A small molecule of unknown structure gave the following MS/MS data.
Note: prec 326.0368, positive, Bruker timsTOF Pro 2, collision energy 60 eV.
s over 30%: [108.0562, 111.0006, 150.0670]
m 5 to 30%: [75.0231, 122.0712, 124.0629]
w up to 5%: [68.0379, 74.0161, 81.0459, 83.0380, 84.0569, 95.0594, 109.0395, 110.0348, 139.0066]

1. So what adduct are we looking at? [M+H]+
2. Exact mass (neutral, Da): 325.0288
3. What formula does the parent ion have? C13H13ClN3O3S+
4. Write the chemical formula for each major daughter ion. 150.0670 C7H8N3O+, 122.0712 C6H8N3+, 108.0562 C5H6N3+, 81.0459 C4H5N2+, 75.0231 C6H3+, 74.0161 C6H2+
5. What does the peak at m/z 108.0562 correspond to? C5H6N3+
6. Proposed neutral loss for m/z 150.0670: C6H5ClO2S
7. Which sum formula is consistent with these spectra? C13H12ClN3O3S
8. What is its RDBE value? 9
9. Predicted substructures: sulfonamide, benzene ring, pyrimidine, aryl chloride
10. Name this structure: 1-(4-chlorobenzenesulfonyl)-7-methyl-1H,2H,3H,5H-imidazo[1,2-a]pyrimidin-5-one
11. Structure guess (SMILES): Cc1cc(=O)n2c(n1)N(S(=O)(=O)c1ccc(Cl)cc1)CC2
